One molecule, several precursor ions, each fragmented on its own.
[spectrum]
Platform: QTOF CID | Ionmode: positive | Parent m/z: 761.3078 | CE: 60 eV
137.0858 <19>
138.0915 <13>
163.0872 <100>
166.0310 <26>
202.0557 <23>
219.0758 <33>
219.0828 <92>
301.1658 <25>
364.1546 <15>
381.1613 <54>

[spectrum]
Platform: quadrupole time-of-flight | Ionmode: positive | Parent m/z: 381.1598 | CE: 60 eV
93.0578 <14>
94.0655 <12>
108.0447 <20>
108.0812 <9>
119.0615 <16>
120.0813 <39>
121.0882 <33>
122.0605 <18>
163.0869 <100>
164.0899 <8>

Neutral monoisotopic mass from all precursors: 380.1503 from 761.3078 as [2M+H]+, 380.1525 from 381.1598 as [M+H]+.
Anyone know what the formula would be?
C17H24N4O4S
Fragment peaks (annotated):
from the [2M+H]+ precursor, 301.1658 C16H21N4O2+; 163.0872 C9H11N2O+; 138.0915 C8H12NO+
Compound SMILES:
CCc1cnccc1CNC(=O)N1CC2(C1)C(C(=O)NC)CCS2(=O)=O
Common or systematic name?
N2-[(3-ethylpyridin-4-yl)methyl]-N8-methyl-5,5-dioxo-5lambda6-thia-2-azaspiro[3.4]octane-2,8-dicarboxamide
